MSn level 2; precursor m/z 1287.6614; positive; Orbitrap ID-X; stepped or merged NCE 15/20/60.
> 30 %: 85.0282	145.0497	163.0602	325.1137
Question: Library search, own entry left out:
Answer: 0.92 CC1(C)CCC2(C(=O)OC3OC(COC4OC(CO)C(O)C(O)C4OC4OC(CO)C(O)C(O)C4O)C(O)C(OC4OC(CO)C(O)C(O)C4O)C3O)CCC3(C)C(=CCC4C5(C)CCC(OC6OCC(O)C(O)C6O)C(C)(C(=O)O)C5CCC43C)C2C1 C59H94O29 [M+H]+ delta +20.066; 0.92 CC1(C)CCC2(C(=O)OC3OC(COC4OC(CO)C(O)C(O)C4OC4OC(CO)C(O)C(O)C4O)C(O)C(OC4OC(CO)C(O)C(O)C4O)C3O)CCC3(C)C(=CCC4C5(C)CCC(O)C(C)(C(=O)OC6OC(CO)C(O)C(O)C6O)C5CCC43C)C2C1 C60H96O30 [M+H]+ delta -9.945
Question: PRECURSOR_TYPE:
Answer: [M+H]+
Question: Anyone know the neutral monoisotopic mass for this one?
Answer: 1286.6507
Question: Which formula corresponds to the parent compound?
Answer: C60H102O29
Question: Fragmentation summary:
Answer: 325.1137 C12H21O10+, 163.0602 C6H11O5+, 145.0497 C6H9O4+, 85.0282 C4H5O2+
Question: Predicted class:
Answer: Steroids and steroid derivatives / Steroidal glycosides
Question: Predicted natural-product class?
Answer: Terpenoids / Triterpenoids
Question: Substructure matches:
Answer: alcohol; glycoside; steroid-type tetracycle
Question: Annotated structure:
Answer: C(CCC(C)C1CCC2(C)C3CC=C4C(CCC(OC5OC(COC6OC(CO)C(O)C(O)C6O)C(O)C(O)C5O)C4(C)C)C3(C)C(O)CC12C)(OC1OC(COC2OC(CO)C(O)C(O)C2O)C(O)C(O)C1OC1OC(CO)C(O)C(O)C1O)C(C)(C)O
Question: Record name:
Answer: Mogroside V
Question: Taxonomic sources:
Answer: Siraitia grosvenorii, Siraitia siamensis
